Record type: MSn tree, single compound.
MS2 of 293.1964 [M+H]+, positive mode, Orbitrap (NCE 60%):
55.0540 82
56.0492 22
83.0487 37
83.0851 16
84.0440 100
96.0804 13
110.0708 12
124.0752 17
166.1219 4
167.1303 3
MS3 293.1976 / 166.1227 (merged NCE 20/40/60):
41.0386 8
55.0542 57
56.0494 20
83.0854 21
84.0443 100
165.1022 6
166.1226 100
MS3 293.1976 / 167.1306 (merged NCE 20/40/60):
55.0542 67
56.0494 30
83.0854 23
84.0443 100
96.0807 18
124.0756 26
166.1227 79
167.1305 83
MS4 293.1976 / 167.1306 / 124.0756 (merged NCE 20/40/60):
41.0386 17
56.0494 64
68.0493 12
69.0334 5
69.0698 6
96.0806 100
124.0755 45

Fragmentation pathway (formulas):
C15H25N4O2+, minus C5H9N3O gives C10H16NO+
C15H25N4O2+, minus C5H8N3O gives C10H17NO+, minus C3H7 gives C7H10NO+
Question: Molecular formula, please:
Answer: C15H24N4O2
Question: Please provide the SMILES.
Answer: O=C1C(n2cc(CCCO)nn2)CCN1C1CCCCC1
